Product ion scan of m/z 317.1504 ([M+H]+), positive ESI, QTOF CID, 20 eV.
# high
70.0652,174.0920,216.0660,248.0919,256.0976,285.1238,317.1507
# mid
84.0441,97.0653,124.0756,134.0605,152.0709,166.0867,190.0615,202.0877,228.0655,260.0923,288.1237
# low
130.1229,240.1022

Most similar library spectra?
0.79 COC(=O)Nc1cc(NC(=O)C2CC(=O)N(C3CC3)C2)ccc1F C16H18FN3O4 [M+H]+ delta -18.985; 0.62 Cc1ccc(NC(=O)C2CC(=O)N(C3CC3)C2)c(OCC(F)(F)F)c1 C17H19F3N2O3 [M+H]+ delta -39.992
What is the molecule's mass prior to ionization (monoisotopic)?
316.1423
Formula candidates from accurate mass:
C10H17F5N6 (-1.1 ppm), C17H20N2O4 (+2.6 ppm), C15H17FN6O (-5.3 ppm), C12H20F4N2O3 (+6.7 ppm); 45 CHNOPSFCl formulas within 10 ppm
What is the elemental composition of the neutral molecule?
C17H20N2O4
Annotation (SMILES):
c1(C)ccc(C(=O)OC)cc1NC(=O)C1CC(=O)N(C2CC2)C1
